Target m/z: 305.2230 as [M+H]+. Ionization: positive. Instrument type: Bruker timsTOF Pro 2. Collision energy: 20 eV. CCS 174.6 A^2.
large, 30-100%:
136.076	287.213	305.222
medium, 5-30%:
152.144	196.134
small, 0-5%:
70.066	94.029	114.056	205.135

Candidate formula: C18H28N2O2
Structure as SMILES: CC(C)n1cccc1C(=O)N1CCCC1C1CCCCC1O
